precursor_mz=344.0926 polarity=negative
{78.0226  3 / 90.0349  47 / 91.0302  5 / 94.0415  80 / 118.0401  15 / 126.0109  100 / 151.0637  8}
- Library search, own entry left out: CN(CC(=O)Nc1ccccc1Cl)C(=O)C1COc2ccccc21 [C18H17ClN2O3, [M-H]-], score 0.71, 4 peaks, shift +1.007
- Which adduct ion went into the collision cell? [M-H]-
- Provide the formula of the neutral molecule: C16H16ClN5O2
- List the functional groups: amide; lactam; benzene ring; aryl chloride
- Identify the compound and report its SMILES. CNC(=O)c1ccc(NC2CC(=O)N(c3ccccc3Cl)C2)nn1
- Instrument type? Bruker timsTOF Pro 2
- Which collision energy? 60 eV
- Collision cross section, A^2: 187.1
